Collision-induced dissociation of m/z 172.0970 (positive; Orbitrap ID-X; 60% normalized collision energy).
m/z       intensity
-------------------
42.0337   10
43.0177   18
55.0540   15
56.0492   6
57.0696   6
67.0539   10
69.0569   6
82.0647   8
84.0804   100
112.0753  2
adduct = [M+H]+
formula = C8H13NO3
fragments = 84.0804 C5H10N+; 67.0539 C5H7+; 55.0540 C4H7+; 43.0177 C2H3O+; 42.0337 C2H4N+
smiles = CC(=O)N1CCC(C)(C(=O)O)C1
